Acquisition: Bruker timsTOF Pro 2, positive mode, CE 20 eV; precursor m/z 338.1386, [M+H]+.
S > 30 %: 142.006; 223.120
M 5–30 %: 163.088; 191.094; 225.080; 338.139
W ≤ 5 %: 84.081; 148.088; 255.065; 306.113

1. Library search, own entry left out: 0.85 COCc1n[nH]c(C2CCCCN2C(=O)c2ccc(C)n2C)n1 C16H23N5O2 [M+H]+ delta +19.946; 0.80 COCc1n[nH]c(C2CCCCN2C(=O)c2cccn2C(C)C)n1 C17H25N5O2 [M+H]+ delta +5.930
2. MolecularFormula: C15H20ClN5O2
3. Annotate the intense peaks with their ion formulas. 306.113 C14H17ClN5O+; 225.080 C11H14ClN2O+; 223.120 C10H15N4O2+; 142.006 C6H5ClNO+; 84.081 C5H10N+
4. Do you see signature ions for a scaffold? 84.081 = tetrahydropyridinium (piperidine type)
5. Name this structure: 1-(4-chloro-1-methyl-1H-pyrrole-2-carbonyl)-2-[3-(methoxymethyl)-1H-1,2,4-triazol-5-yl]piperidine
6. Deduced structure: COCc1n[nH]c(C2CCCCN2C(=O)c2cc(Cl)cn2C)n1
